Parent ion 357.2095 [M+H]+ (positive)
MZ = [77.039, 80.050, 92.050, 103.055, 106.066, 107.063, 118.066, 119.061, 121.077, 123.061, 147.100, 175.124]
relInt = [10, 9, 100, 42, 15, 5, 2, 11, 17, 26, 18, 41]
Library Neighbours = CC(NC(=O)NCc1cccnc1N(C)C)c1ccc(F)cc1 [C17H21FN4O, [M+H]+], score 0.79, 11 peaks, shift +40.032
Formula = C20H25FN4O
Fragments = 123.061 C8H8F+
Groups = tertiary amine; urea; benzene ring; pyridine; piperidine; aryl fluoride
Smiles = CC(NC(=O)NC1CCN(Cc2ccncc2)CC1)c1ccccc1F
Instrument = Bruker timsTOF Pro 2
Collision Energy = 60 eV
Ccs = 185.7
